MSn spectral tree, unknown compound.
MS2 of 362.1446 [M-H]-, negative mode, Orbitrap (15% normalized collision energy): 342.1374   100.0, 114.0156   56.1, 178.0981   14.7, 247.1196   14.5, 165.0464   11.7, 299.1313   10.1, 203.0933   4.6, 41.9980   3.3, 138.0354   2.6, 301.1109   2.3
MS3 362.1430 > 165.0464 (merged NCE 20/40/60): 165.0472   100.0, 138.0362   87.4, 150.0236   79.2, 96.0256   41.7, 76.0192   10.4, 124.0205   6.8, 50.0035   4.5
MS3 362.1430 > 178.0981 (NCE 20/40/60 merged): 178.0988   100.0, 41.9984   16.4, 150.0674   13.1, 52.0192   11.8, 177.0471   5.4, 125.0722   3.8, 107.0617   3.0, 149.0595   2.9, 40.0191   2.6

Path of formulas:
C17H18F2N5O2- -(C8H6F2N2O)-> C9H12N3O-
Formula: C17H19F2N5O2
Smiles: CCn1nc2c(cc1=O)CN(C(=O)NC(C)c1c(F)cncc1F)CC2
